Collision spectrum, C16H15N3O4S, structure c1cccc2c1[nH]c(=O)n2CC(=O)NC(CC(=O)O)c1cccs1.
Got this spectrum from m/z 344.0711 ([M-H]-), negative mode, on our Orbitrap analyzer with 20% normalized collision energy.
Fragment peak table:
190.0616 100 C9H8N3O2-
344.0706 46 C16H14N3O4S-
173.0350 20 C9H5N2O2-
170.0276 7 C7H8NO2S-
300.0809 5 C15H14N3O2S-
153.0010 4 C7H5O2S-
145.0403 3 C8H5N2O-
